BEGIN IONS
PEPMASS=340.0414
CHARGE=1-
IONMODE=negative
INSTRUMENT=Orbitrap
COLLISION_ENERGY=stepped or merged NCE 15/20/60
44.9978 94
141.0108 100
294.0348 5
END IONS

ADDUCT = [M+HCOO]-
NEUTRAL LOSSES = CH2O2 (formic acid from the adduct) to 294.0348
FORMULA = C14H14ClNO2S
CLASS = Thiophenes / Thiophene carboxylic acids and derivatives
GROUPS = amide; benzene ring; thiophene; aryl chloride
SMILES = Cc1cc(Cl)ccc1OCCNC(=O)c1cccs1
